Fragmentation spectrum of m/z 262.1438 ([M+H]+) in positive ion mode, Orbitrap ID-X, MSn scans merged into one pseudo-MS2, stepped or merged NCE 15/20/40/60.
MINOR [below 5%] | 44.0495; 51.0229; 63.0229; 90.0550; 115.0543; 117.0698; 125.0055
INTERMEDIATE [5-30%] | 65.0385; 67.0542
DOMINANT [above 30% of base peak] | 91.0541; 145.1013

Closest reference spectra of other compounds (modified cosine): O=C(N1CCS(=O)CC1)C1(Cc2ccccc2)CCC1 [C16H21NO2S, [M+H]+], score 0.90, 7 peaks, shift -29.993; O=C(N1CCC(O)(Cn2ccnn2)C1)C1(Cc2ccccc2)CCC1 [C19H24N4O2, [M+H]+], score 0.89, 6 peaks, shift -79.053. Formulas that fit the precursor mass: C15H19NO3 (+0.1 ppm), C13H21F2NS (+0.9 ppm), C8H19N7OS (-2.5 ppm), C12H20FNO4 (-4.3 ppm); 6 CHNOPSFCl formulas within 5 ppm. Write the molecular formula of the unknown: C15H19NO3. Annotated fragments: 145.1013 C11H13+, 91.0541 C7H7+, 90.0550 C3H8NO2+, 67.0542 C5H7+, 65.0385 C5H5+. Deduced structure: CN(CC(=O)O)C(=O)C1(c2ccccc2)CCCC1.
